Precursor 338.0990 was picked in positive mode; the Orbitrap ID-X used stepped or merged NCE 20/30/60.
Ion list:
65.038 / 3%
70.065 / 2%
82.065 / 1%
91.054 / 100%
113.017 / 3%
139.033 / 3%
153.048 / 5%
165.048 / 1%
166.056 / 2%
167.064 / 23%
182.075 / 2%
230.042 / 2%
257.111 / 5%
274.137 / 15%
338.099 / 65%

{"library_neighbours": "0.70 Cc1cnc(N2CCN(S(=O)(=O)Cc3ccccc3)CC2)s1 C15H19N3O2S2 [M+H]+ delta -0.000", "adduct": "[M+H]+", "formula": "C15H19N3O2S2", "smiles": "O=S(=O)(Cc1ccccc1)NCC1CCCN1c1nccs1"}
